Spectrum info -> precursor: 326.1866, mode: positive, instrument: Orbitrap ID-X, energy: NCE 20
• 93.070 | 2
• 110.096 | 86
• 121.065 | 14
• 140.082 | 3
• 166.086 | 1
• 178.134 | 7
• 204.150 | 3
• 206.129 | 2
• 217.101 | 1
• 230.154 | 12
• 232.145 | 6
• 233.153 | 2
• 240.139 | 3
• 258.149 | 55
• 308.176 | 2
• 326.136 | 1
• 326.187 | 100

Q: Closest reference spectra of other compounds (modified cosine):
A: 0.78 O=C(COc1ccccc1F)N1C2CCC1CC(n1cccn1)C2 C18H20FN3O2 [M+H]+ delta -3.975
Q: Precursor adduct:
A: [M+H]+
Q: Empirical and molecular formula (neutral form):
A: C19H23N3O2
Q: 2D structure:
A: C12CCC(CC(n3cccn3)C1)N2C(=O)C(C)Oc1ccccc1
